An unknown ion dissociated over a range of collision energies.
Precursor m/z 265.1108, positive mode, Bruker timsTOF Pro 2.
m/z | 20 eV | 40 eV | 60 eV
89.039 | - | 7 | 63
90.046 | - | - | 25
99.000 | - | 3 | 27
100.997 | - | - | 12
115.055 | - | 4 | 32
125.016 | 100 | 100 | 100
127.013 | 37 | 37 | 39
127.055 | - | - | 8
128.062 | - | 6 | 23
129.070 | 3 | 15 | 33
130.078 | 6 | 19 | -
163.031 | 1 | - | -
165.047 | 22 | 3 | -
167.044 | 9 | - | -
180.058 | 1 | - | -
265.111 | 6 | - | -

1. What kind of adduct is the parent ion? [M+H]+
2. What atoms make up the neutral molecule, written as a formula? C14H17ClN2O
3. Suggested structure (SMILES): O=C(NC1CC1)N1CC(Cc2ccccc2Cl)C1
